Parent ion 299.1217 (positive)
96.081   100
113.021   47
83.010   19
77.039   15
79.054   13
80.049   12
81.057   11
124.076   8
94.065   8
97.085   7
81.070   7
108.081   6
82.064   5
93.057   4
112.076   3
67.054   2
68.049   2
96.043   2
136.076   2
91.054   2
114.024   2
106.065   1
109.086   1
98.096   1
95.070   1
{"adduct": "[M+H]+", "neutral_mass": "298.1140", "formula": "C11H17F3N2O4", "fragments": "113.021 C3H4F3O+, 96.081 C6H10N+, 83.010 C2H2F3+, 80.049 C5H6N+, 79.054 C6H7+", "rdbe": "3", "smiles": "NC(=O)CC1(O)CCCN(C(=O)COCC(F)(F)F)C1", "instrument": "Bruker timsTOF Pro 2", "collision_energy": "60 eV", "ccs": "156.7"}
